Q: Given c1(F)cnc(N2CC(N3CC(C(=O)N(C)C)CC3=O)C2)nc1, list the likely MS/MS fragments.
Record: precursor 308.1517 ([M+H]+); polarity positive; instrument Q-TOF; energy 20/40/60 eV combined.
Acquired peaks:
[97.0201, 8%],[99.0360, 3%],[126.0473, 20%],[140.0708, 9%],[152.0627, 50%],[154.0863, 4%],[164.0629, 6%],[181.0891, 4%],[183.1136, 2%],[290.1415, 3%],[308.1523, 100%]
Collision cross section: 161.9
